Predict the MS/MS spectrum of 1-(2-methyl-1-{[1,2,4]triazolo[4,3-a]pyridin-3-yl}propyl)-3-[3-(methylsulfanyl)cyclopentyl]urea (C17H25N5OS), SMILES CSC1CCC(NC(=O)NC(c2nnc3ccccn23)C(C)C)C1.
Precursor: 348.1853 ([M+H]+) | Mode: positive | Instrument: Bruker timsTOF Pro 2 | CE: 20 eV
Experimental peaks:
120.056 70
174.103 999
191.130 510
217.109 502
348.186 234
CCS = 188.8
